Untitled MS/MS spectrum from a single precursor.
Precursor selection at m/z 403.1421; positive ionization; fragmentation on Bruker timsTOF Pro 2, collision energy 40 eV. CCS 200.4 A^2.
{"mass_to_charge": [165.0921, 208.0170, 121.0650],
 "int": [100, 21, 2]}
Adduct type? [M+H]+. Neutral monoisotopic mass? 402.1346. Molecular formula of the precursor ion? C21H24ClN2O4+. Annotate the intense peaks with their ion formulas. 208.0170 C10H7ClNO2+, 165.0921 C10H13O2+. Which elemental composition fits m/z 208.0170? C10H7ClNO2+. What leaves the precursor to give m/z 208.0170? C11H17NO2. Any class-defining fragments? 121.0650 = methoxybenzyl. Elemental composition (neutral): C21H23ClN2O4. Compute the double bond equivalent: 11. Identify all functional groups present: amide, methoxy, benzene ring, indole, aryl chloride. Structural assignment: COc1cc2c(C(=O)N(C)Cc3cc(OC)c(OC)cc3C)c[nH]c2cc1Cl.
